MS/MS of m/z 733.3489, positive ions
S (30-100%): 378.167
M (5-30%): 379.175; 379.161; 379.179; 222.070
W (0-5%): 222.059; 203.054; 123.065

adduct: [2M+Na]+
formula: C21H25NO4
fragments: 378.167 C21H25NNaO4+
smiles: Cc1ccc(Oc2ccc(OCC(=O)NC3CCC(O)CC3)cc2)cc1
instrument: Bruker timsTOF Pro 2
collision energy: 60 eV
ccs: 288.5
